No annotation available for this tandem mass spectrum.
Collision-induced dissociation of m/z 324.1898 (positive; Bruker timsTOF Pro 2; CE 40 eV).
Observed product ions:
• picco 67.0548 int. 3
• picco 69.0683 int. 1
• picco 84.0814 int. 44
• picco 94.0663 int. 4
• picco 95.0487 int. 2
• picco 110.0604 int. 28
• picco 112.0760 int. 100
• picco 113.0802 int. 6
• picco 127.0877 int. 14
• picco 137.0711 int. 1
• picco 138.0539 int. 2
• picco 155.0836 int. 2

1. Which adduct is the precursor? [M+H]+
2. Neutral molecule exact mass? 323.1821
3. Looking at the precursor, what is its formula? C14H25F3N3O2+
4. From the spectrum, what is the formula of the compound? C14H24F3N3O2
5. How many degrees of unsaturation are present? 3
6. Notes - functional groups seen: amide, urea, piperidine, trifluoromethyl
7. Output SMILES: CC(C)(C)CC(NC(=O)N1CCC(C(N)=O)CC1)C(F)(F)F
8. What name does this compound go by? N1-(1,1,1-trifluoro-4,4-dimethylpentan-2-yl)piperidine-1,4-dicarboxamide
